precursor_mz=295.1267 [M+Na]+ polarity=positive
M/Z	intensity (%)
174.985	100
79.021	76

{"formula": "C12H20N2O5", "precursor_ion": "C12H20N2NaO5+", "instrument": "Orbitrap ID-X", "collision_energy": "NCE 60"}
